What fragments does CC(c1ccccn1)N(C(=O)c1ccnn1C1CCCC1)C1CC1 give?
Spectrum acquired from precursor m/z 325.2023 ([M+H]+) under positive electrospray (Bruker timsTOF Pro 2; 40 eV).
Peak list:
# dominant, 30-100%
95.025 [C4H3N2O+]	106.066 [C7H8N+]
# intermediate, 5-30%
163.087 [C9H11N2O+]
# minor, 0-5%
78.035 [C5H4N+]	200.082 [C11H10N3O+]
